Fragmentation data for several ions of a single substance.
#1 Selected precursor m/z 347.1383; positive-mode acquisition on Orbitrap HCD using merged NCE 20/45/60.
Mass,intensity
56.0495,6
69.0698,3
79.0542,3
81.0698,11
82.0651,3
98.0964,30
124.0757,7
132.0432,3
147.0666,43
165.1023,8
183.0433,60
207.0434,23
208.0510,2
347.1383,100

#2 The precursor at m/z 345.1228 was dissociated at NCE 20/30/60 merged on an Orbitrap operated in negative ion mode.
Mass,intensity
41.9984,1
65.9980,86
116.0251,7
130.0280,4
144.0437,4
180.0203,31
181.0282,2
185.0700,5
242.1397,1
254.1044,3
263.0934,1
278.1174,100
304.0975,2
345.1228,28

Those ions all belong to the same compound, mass 346.1310 from 347.1383 as [M+H]+, 346.1301 from 345.1228 as [M-H]-.
Determine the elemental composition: C16H19ClN6O. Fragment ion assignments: from the [M-H]- precursor, 278.1174 C13H17ClN5-; 185.0700 C9H7N5-; 130.0280 C6H2N4-; 116.0251 C6H2N3-; 65.9980 C3NO-. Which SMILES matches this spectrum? CC1CCN(C(=O)CC#N)CC1N(C)c1nc(Cl)nc2[nH]ccc12.
